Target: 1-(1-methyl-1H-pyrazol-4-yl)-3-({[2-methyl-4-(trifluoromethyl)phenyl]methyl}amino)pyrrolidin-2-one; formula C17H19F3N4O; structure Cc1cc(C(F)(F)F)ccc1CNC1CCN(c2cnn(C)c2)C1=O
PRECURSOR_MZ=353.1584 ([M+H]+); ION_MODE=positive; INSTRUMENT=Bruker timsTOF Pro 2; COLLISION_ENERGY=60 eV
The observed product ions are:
minor	110.0723	130.0658	145.0264 [C7H4F3+]	171.0422 [C9H6F3+]
moderate	103.0553	104.0629	109.0457	123.0615	127.0363	151.0360
major	133.0456	153.0521	173.0579 [C9H8F3+]
Collision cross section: 188.8
